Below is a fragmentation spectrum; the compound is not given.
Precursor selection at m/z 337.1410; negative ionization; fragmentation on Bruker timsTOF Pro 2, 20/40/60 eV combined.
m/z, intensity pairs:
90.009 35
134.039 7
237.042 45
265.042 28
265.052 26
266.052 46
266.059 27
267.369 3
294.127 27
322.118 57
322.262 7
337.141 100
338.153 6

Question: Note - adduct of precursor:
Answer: [M-H]-
Question: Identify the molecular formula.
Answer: C17H18N6O2
Question: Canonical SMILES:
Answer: CN1C(=O)C(C)(C)COc2ccc(Nc3ncnc4[nH]ncc34)cc21
